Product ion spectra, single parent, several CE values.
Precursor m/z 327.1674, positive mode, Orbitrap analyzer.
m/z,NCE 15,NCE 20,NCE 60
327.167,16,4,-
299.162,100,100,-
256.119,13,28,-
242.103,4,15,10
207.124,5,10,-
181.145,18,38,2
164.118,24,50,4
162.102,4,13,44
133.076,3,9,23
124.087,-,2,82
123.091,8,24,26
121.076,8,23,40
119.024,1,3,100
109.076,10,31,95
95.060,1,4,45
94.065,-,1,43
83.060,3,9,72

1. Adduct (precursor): [M+H]+
2. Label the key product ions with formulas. 207.124 C10H15N4O+, 181.145 C9H17N4+, 164.118 C9H14N3+, 162.102 C9H12N3+, 133.076 C8H9N2+, 124.087 C6H10N3+, 123.091 C7H11N2+, 121.076 C7H9N2+
3. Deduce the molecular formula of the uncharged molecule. C15H18N8O
4. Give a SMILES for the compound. CN1CC(NC(=O)c2ccn3nnnc3c2)C(c2cncn2C)C1
